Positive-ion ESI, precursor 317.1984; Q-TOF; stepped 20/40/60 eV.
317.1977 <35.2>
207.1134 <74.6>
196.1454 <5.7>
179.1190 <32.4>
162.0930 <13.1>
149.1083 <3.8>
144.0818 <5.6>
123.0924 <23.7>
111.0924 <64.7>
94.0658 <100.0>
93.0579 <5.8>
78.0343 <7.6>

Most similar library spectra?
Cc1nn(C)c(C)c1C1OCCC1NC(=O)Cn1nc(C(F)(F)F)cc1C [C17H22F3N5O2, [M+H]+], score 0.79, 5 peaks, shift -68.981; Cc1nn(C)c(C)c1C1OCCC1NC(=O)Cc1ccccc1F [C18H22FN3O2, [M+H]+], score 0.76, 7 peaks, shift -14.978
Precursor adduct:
[M+H]+
Formulas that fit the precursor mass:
C14H25FN4O3 (+0.2 ppm), C10H24N10S (+1.6 ppm), C17H24N4O2 (+3.8 ppm), C12H25ClN8 (+6.5 ppm), C14H25F5N2 (-8.4 ppm); 19 CHNOPSFCl formulas within 10 ppm
Formula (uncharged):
C17H24N4O2
Identify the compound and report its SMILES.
Cc1nn(C)c(C)c1C1OCCC1NC(=O)C(C)n1cccc1
